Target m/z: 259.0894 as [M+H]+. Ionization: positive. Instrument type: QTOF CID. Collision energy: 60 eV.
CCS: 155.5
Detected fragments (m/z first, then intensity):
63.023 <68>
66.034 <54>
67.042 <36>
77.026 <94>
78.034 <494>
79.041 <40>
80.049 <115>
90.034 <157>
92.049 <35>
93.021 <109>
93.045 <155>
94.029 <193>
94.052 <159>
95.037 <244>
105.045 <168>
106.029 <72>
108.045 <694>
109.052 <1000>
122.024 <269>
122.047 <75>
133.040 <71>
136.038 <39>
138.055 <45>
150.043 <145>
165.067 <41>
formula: C11H12F2N2O3
smiles: c1cc(C(=O)N2CC(O)(C(F)F)C2)cnc1OC
